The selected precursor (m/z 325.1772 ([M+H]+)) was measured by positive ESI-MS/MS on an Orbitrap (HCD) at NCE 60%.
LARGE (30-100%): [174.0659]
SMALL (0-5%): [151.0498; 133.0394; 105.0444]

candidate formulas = C17H20N6O (+0.2 ppm), C9H22ClFN10 (-0.7 ppm), C15H29ClO5 (-1.3 ppm), C14H21FN6O2 (-3.3 ppm), C15H25N4O2P (-4.9 ppm); 20 CHNOPSFCl formulas within 5 ppm
formula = C17H20N6O
fragments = 174.0659 C9H8N3O+
smiles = Cc1cc(NC(=O)N2CCCC(c3cn[nH]c3)C2)cn2ccnc12
